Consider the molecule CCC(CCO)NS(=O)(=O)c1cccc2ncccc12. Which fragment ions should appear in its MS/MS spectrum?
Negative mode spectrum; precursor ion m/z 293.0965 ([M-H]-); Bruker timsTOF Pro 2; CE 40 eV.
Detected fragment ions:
strong (>30%): 128.0506 [C9H6N-] 143.0620 207.0240 [C9H7N2O2S-]
medium (5-30%): 144.0453 192.0126 [C9H6NO2S-]
weak (<5%): 63.9635 [O2S-] 154.0544 [C4H12NO3S-] 247.0538 [C12H11N2O2S-]
